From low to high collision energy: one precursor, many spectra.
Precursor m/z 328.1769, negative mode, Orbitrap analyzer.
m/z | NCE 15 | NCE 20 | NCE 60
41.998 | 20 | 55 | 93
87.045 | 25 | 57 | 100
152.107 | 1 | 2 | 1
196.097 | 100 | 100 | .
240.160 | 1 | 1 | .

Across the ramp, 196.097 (C10H14NO3-) is the base peak at the low end and 87.045 (C4H7O2-) at the high end.
Adduct: [M-H]-
Fragments: 196.097 C10H14NO3-; 87.045 C4H7O2-; 41.998 CNO-
Formula: C16H27NO6
Class: Organic acids and derivatives > Carboxylic acids and derivatives > Amino acids, peptides, and analogues
Smiles: CC(OC(=O)NCC1(CC(=O)O)CCCCC1)OC(=O)C(C)C
Name: Gabapentin enacarbil
